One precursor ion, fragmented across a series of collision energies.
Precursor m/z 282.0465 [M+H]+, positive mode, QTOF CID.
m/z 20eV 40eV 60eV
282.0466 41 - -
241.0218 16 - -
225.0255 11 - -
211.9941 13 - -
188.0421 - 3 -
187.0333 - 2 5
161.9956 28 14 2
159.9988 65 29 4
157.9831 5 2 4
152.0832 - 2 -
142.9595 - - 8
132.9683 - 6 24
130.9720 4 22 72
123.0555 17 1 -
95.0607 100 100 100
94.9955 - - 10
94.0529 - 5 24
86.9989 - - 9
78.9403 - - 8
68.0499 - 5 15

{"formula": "C12H12ClN3OS", "smiles": "C(=O)(c1cnc(C)cn1)N(C)Cc1ccc(Cl)s1"}
